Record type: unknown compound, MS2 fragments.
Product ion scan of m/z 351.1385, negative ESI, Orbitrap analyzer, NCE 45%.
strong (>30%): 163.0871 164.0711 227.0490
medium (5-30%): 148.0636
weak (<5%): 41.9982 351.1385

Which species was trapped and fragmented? [M-H]-. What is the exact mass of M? 352.1457. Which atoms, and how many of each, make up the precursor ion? C17H23N2O4S-. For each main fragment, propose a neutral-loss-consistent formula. 227.0490 C9H11N2O3S-. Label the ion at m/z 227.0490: C9H11N2O3S-. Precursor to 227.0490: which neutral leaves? C8H12O. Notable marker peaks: 41.9982 = cyanate. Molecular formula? C17H24N2O4S. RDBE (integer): 7. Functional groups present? amide, sulfonamide, benzene ring. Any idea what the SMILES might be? N(C)(C)C(=O)c1ccc(S(=O)(=O)NC(=O)C2C(C)(C)C2(C)C)cc1.
